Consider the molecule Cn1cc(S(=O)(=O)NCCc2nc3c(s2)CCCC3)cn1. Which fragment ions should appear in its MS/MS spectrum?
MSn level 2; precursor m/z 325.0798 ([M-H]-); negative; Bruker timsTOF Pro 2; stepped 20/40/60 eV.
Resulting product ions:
peak_mz <- c(124.0218, 152.0532, 160.0189, 325.0806)
RelativeIntensity <- c(18, 100, 24, 27)
ion <- c("C6H6NS-", "C8H10NS-", "C4H6N3O2S-", "C13H17N4O2S2-")
CCS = 181.2
